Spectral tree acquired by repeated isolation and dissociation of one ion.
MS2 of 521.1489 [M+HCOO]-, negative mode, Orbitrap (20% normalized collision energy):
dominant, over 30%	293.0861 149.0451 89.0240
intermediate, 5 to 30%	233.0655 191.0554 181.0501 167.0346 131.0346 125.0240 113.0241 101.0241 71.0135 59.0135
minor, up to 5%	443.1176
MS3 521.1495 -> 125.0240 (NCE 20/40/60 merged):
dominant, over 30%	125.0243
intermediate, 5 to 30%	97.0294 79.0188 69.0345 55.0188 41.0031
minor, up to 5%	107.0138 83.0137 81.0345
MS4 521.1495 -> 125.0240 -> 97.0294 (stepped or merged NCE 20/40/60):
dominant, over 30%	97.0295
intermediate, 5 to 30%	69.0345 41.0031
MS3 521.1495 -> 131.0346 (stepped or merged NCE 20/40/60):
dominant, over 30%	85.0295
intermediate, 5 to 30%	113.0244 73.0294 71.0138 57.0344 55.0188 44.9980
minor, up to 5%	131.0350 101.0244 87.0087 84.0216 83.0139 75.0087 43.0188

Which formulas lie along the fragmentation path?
C21H29O15- -(C15H24O12)-> C6H5O3- -(CO)-> C5H5O2-
C21H29O15- -(C16H22O11)-> C5H7O4-
{"formula": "C20H28O13", "class": "Organic oxygen compounds > Organooxygen compounds > Carbohydrates and carbohydrate conjugates", "name": "Primeverin", "smiles": "COC(=O)c1ccc(OC)cc1OC1OC(COC2OCC(O)C(O)C2O)C(O)C(O)C1O"}
